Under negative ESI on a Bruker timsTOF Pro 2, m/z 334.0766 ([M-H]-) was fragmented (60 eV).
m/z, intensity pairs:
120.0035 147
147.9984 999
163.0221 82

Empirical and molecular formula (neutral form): C16H17NO5S. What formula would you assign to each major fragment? 163.0221 C9H7OS-, 147.9984 C8H4OS-, 120.0035 C7H4S-. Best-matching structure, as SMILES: COc1ccc2cc(C(=O)N3CCOCC3CC(=O)O)sc2c1. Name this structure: 2-[4-(6-methoxy-1-benzothiophene-2-carbonyl)morpholin-3-yl]acetic acid.
